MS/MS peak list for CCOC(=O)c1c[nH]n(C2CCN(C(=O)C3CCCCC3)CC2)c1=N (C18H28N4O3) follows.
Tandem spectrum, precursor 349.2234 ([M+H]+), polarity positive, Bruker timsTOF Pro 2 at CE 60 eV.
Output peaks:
above 30% of base peak | 83.0858 [C6H11+], 84.0822 [C5H10N+], 110.0358 [C4H4N3O+]
5-30% | 82.0653 [C5H8N+], 128.0461 [C4H6N3O2+], 156.0777 [C6H10N3O2+]
below 5% | 81.0705 [C6H9+]
CCS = 187.6
